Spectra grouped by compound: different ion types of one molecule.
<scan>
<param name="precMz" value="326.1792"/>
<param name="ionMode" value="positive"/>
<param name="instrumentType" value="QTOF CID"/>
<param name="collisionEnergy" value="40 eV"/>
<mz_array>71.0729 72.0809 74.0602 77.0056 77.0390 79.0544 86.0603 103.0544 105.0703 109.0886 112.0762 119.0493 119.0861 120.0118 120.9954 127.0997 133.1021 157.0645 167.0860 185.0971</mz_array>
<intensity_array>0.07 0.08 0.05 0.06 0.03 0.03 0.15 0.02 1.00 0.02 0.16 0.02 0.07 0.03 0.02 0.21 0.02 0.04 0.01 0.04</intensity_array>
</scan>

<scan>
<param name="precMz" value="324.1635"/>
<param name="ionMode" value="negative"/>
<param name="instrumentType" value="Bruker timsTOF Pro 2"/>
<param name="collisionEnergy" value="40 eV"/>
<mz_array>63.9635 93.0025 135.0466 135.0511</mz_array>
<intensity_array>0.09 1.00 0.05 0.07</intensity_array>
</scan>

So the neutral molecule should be 325.1719 from 326.1792 as [M+H]+; 325.1708 from 324.1635 as [M-H]-.
Anyone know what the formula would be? C17H27NO3S. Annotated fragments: from the [M+H]+ precursor, 127.0997 C7H13NO+, 119.0861 C9H11+, 86.0603 C4H8NO+, 72.0809 C4H10N+, 71.0729 C4H9N+. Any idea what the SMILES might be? Cc1ccccc1C(C)(C)CNC(=O)C(C)S(=O)(=O)C(C)C.
